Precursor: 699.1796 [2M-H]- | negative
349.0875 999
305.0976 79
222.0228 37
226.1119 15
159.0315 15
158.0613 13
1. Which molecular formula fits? C16H18N2O5S
2. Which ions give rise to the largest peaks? 222.0228 C10H8NO3S-
3. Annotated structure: c1cc(S(=O)(=O)N2CCC(C(=O)O)CC2)c2ncccc2c1OC
4. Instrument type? Bruker timsTOF Pro 2
5. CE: stepped 20/40/60 eV
6. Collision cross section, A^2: 238.4
